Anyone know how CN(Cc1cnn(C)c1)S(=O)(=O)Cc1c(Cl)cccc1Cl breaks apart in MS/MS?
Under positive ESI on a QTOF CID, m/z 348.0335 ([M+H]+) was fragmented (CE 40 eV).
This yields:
{83.061, 3} = C4H7N2+
{95.061, 11} = C5H7N2+
{96.069, 7} = C5H8N2+
{97.076, 3} = C5H9N2+
{110.072, 12} = C5H8N3+
{124.087, 100} = C6H10N3+
{158.977, 20} = C7H5Cl2+
